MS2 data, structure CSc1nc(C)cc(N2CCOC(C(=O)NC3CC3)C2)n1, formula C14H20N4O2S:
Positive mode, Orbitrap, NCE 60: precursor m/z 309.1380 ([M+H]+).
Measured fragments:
[224.0867,97%] C10H14N3OS+
[196.0910,9%] C9H14N3S+
[196.0549,35%] C8H10N3OS+
[182.0757,33%] C8H12N3S+
[180.0599,11%] C8H10N3S+
[168.0600,100%] C7H10N3S+
[155.0638,9%]
[148.0875,21%] C8H10N3+
[139.0329,15%] C6H7N2S+
[121.0765,14%] C7H9N2+
[109.0399,9%] C5H5N2O+
[107.0610,10%] C6H7N2+
